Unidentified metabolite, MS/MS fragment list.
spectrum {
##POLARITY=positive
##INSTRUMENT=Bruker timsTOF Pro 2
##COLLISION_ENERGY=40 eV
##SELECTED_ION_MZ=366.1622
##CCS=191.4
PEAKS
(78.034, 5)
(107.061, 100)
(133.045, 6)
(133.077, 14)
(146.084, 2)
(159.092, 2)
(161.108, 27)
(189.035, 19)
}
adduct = [M+H]+
formula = C21H20FN3O2
smiles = O=C(NC1CCN(c2ccccn2)CC1)c1ccc(-c2ccccc2F)o1
